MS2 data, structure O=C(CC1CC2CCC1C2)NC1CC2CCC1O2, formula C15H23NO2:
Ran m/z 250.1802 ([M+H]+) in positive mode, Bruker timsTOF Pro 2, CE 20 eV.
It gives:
+++, >30% | 114.092 [C6H12NO+] 250.181 [C15H24NO2+]
++, 5-30% | 109.102 [C8H13+] 137.097 [C9H13O+]
+, <5% | 96.081 [C6H10N+] 97.065 [C6H9O+]
Ion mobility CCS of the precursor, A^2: 161.3
